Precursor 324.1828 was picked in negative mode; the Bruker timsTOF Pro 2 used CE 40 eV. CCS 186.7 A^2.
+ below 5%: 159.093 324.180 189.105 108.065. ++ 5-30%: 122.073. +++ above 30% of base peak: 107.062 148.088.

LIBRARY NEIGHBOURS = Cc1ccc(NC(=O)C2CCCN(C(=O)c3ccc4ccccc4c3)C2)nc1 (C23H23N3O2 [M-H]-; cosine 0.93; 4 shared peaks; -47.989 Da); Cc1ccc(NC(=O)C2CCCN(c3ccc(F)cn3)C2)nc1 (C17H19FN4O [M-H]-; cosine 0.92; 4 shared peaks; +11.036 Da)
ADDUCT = [M-H]-
CANDIDATE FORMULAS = C18H23N5O (-0.6 ppm), C15H29F2NO2S (+4.2 ppm), C16H28N3O2P (-5.7 ppm), C18H28FNOS (+7.7 ppm); 20 CHNOPSFCl formulas within 10 ppm
FORMULA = C18H23N5O
PRECURSOR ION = C18H22N5O-
SMILES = Cc1cccc(NC(=O)C2CCCN(c3cc(C)nc(C)n3)C2)n1
